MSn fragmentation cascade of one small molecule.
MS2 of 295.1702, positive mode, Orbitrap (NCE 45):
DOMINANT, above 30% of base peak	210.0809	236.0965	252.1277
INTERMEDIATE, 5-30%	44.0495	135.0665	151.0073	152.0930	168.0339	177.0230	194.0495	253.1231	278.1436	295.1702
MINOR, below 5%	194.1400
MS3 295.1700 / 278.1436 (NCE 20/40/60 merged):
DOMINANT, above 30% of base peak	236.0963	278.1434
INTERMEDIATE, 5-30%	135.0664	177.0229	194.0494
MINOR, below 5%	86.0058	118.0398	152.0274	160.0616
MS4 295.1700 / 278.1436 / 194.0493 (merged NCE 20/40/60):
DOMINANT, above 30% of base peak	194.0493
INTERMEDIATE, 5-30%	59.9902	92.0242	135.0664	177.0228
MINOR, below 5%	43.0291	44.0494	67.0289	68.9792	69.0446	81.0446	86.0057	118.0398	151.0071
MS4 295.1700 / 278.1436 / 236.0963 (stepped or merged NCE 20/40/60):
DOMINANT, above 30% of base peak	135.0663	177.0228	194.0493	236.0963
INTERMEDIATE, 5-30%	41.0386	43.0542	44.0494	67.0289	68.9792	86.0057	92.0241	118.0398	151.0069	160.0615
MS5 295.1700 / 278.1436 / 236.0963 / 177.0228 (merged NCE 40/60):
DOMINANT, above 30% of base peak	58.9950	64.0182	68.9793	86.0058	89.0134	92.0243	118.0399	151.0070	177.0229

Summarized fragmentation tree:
C13H23N6S+, minus H3N gives C13H20N5S+, minus C6H12 gives C7H8N5S+
C13H23N6S+, minus H3N gives C13H20N5S+, minus C3H6 gives C10H14N5S+, minus C3H9N gives C7H5N4S+
Question: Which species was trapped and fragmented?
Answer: [M+H]+
Question: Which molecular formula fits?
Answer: C13H22N6S
Question: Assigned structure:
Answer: CCCNc1nc(SCCC)nc2c1cnn2CCN
